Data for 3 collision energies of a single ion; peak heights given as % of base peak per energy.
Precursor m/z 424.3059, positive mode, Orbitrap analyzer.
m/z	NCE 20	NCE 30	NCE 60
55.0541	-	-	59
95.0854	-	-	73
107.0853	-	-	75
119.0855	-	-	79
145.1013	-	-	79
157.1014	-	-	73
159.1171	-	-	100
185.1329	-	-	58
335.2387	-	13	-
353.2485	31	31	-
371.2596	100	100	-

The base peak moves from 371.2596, C24H35O3+, at the lowest energy to 159.1171, C12H15+, at the highest.
Ion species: [M+NH4]+. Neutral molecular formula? C24H38O5. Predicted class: Steroids and steroid derivatives / Bile acids, alcohols and derivatives. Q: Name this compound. 7 alpha,12alpha-Dihydroxy-3-ketocholanic acid. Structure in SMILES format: C1C(=O)CCC2(C)C1CC(O)C1C2CC(O)C2(C)C(C(C)CCC(=O)O)CCC12.
